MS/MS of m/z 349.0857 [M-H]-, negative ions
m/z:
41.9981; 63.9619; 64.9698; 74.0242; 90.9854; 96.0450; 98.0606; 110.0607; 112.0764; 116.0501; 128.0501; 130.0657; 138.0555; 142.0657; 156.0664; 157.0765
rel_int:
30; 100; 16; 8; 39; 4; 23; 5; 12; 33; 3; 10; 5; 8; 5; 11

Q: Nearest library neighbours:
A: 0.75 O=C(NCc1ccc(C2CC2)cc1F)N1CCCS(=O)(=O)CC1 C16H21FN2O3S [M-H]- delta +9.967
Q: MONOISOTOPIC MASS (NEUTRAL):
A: 350.0936
Q: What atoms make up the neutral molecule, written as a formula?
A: C16H18N2O5S
Q: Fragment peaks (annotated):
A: 116.0501 C8H6N-; 98.0606 C5H8NO-; 90.9854 C2H3O2S-; 63.9619 O2S-; 41.9981 CNO-
Q: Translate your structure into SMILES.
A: O=C(NC(Cc1c[nH]c2ccccc12)C(=O)O)C1CCS(=O)(=O)C1
Q: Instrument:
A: Orbitrap ID-X
Q: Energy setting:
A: NCE 60
